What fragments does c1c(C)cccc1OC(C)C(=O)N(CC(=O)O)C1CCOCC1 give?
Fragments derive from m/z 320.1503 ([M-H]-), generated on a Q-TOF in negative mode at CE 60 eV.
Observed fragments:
107.051 ; intensité 999 (C7H7O-) / 92.027 ; intensité 82 (C6H4O-) / 106.043 ; intensité 81 (C7H6O-)
